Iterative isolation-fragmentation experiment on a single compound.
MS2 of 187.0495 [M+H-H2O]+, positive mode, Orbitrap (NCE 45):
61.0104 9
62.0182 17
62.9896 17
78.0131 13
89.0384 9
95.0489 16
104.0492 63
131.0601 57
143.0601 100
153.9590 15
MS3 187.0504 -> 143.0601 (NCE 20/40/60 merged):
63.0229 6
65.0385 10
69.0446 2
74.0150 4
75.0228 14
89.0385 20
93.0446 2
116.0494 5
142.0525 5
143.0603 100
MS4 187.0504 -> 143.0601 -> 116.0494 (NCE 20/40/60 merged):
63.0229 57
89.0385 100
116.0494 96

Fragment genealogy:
C10H7N2O2+ -(CO2)-> C9H7N2+ -(CHN)-> C8H6N+
1. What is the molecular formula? C10H8N2O3
2. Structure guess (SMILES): O=C(O)c1cc(-n2ccnc2)ccc1O
